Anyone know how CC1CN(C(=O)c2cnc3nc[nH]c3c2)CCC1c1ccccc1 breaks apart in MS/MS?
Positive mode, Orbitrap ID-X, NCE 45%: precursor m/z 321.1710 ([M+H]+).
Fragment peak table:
large, > 30 %: 148.050 [C7H6N3O+]
medium, 5–30 %: 120.056 [C6H6N3+], 146.035 [C7H4N3O+], 174.128 [C12H16N+], 321.171 [C19H21N4O+]
small, ≤ 5 %: 82.065 [C5H8N+], 91.054 [C7H7+], 136.051, 157.101 [C12H13+], 175.061 [C8H7N4O+], 215.093 [C11H11N4O+]
